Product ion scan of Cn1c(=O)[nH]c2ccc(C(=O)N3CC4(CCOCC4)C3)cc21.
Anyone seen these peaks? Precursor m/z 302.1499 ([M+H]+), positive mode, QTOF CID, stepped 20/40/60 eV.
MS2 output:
92.050 5 C6H6N+
119.061 15 C7H7N2+
147.056 33 C8H7N2O+
154.087 2 C8H12NO2+
161.072 3
174.067 2 C9H8N3O+
175.051 57 C9H7N2O2+
302.151 100 C16H20N3O3+
CCS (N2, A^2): 176.7
